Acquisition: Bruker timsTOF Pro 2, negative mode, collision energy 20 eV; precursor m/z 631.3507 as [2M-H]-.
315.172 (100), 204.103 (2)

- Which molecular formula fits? C18H24N2O3
- Key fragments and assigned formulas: 315.172 C18H23N2O3-
- Rings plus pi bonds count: 8
- Structure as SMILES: CC1CC1CNC(=O)N1CCC(c2ccccc2C(=O)O)CC1
